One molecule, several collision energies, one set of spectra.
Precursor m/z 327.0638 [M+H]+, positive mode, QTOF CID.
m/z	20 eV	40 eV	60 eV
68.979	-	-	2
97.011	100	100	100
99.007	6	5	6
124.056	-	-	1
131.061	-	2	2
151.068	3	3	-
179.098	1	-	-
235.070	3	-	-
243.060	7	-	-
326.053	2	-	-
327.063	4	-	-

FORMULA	C14H15FN2O2S2
SMILES	O=S1(=O)CCCN1c1cc(NCc2ccsc2)ccc1F
